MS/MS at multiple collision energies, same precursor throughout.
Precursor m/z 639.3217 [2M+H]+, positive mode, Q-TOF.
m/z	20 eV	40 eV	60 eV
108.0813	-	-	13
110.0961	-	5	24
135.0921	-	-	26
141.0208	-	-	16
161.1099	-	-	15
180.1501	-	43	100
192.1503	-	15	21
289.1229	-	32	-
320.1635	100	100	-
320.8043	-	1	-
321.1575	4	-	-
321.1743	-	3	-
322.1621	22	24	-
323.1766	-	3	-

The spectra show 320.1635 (C16H23ClN5+) as the strongest signal at low energy, with 180.1501 (C10H18N3+) taking its place at high energy.
Question: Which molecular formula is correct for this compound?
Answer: C16H22ClN5
Question: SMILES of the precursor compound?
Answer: CN1CCCC(CNc2ccc(Cl)cn2)C1c1cncn1C
